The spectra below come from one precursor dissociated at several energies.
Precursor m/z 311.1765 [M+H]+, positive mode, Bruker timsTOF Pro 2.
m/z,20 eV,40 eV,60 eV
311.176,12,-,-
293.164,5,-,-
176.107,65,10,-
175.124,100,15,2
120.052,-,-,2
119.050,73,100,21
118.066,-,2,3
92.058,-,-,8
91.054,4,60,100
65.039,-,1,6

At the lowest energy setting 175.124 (C11H15N2+) is the base peak; at the highest, 91.054 (C7H7+) is.
fragments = 176.107 C11H14NO+; 175.124 C11H15N2+; 119.050 C8H7O+; 91.054 C7H7+
formula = C19H22N2O2
smiles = Cc1cccc(C(=O)NCC(C)NC(=O)c2cccc(C)c2)c1
